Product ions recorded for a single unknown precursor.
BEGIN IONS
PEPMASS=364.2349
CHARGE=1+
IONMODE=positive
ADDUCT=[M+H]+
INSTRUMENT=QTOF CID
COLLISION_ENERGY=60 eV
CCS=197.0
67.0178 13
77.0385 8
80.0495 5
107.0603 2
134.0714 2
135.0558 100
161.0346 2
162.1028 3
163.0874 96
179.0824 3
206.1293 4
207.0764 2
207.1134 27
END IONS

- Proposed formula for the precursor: C18H30N5O3+
- Which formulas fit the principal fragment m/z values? 207.1134 C11H15N2O2+, 206.1293 C11H16N3O+, 163.0874 C9H11N2O+, 162.1028 C9H12N3+, 135.0558 C7H7N2O+, 80.0495 C5H6N+, 67.0178 C4H3O+
- What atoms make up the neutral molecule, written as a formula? C18H29N5O3
- Structure, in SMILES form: O=C(c1nn(CC)c2c1CC(C)OC2C)N1CCN(CC(=O)NC)CC1
